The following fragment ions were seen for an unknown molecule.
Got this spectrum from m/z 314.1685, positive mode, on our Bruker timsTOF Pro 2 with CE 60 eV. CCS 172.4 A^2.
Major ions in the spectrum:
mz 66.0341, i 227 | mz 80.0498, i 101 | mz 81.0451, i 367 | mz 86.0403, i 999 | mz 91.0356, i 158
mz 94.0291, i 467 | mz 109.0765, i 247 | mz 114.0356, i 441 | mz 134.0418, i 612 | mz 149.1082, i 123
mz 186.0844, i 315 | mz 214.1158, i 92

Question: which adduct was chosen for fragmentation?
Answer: [M+H]+
Question: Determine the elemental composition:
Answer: C15H21F2N3O2
Question: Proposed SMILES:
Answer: CCn1cc(C2OCCCC2C(=O)N2CCC(F)(F)C2)cn1
